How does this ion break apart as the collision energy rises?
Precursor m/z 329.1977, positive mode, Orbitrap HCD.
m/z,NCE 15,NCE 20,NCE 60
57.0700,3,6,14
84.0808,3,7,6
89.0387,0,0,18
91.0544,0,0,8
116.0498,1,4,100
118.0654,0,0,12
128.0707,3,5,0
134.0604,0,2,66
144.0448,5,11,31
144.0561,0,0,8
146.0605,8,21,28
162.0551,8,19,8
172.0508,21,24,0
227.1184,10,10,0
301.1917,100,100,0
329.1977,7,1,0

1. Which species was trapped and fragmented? [M+H]+
2. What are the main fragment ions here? 172.0508 C9H6N3O+; 146.0605 C9H8NO+; 144.0448 C9H6NO+; 134.0604 C8H8NO+; 118.0654 C8H8N+; 116.0498 C8H6N+; 89.0387 C7H5+; 57.0700 C4H9+
3. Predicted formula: C18H24N4O2
4. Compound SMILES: CC(C)COC1CCN(C(=O)c2ccccc2-n2ccnn2)CC1
